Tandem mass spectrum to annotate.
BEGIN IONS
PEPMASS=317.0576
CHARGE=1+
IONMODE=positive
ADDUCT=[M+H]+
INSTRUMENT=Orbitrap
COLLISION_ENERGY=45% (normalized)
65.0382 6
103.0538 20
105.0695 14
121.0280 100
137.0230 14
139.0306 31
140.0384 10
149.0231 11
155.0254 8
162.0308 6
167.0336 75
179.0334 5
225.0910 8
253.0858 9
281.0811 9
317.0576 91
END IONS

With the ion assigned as [M+H]+, the free molecule has mass 317.0576 - 1.0073 = 316.0503.
Mass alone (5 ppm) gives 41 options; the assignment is C17H13ClO4, error +0.3 ppm, RDBE 11.
Consistent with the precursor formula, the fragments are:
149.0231 C8H5O3+, loss of C9H9ClO
140.0384 C8H9Cl+, loss of C9H5O4
139.0306 C8H8Cl+, loss of C9H6O4
105.0695 C8H9+, loss of C9H5ClO4
103.0538 C8H7+, loss of C9H7ClO4
Portions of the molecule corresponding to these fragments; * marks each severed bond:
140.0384 *c1cc(C)c(Cl)c(C)c1
139.0306 *c1cc(C)c(Cl)c(C)c1
105.0695 *c1cc(C)c(*)c(C)c1
103.0538 *c1cc(C)c(*)c(C)c1
Pretty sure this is Oc1ccc2c(=O)c(Oc3cc(C)c(Cl)c(C)c3)coc2c1 - formula checks out as C17H13ClO4.
